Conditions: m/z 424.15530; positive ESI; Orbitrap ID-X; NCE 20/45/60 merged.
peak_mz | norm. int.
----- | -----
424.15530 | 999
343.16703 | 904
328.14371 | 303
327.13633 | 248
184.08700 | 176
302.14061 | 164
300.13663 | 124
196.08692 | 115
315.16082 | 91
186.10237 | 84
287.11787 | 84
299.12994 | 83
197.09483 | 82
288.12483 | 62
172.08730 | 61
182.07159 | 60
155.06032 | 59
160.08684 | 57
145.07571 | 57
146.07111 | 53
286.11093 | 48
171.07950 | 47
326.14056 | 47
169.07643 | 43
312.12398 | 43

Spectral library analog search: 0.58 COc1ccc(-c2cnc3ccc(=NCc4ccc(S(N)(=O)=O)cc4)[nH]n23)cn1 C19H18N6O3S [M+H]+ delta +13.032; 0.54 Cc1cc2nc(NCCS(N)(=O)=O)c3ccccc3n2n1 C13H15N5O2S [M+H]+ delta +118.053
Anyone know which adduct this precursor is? [M+H]+
Possible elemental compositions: C22H24F3NO2S (+0.1 ppm), C20H21N7O2S (+0.7 ppm), C25H23F2NOS (+2.8 ppm); 82 CHNOPSFCl formulas within 5 ppm
Which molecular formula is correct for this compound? C20H21N7O2S
Proposed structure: Cc1ccc(Nc2nccc(N(C)c3ccc4c(C)[nH]nc4c3)n2)cc1S(N)(=O)=O
Compound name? VEGFR-2-IN-6
